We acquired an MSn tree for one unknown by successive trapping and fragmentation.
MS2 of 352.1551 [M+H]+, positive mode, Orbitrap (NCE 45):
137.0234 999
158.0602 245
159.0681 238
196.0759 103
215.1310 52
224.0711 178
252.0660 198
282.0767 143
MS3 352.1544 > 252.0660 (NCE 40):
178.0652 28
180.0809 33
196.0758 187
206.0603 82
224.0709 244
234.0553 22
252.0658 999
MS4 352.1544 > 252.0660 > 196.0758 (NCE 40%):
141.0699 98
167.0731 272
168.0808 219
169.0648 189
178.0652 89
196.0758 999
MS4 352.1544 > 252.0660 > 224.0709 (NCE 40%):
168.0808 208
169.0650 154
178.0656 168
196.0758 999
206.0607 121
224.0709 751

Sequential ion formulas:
C21H22NO4+ -(C6H12O)-> C15H10NO3+ -(C2O2)-> C13H10NO+
C21H22NO4+ -(C6H12O)-> C15H10NO3+ -(CO)-> C14H10NO2+
1. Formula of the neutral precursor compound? C21H21NO4
2. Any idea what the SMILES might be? O1COc2cc3c(cc21)C1(CO3)C(=O)N(CCCCC)c2ccccc21
